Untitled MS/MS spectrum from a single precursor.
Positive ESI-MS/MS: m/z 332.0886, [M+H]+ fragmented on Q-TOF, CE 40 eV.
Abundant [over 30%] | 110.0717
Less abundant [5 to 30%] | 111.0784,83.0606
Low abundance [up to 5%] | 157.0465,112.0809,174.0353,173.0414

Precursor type [M+H]+; M(neutral) = 332.0886 - 1.0073 = 331.0813 Da.
Neutral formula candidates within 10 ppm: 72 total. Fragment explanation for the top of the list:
C13H13ClF3N5 +0.5 ppm, 99%
C8H10F5N7O2 -0.9 ppm, 99%
C13H15F2N3O3S +3.3 ppm, 99%
Although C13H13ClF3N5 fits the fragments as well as C13H15F2N3O3S does, the formula is C13H15F2N3O3S (+3.3 ppm, RDBE 7).
Proposed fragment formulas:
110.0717 C5H8N3+, loss of C8H8F2O3S
83.0606 C4H7N2+, loss of C9H9F2NO3S
Give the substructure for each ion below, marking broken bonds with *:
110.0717 *Nc1cc(C)nn1C
We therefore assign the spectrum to Cc1cc(NS(=O)(=O)c2ccc(OCC(F)F)cc2)n(C)n1, a compound of formula C13H15F2N3O3S.
